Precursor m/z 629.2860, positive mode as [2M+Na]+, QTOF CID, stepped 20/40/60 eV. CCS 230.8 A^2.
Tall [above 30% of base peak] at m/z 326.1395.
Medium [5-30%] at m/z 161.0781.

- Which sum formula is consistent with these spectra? C15H18FN5O
- Calc. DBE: 9
- What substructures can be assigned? urea, benzene ring, pyrimidine, aryl fluoride
- Annotation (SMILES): O=C(NCCNc1ncccn1)NCc1ccc(C)c(F)c1
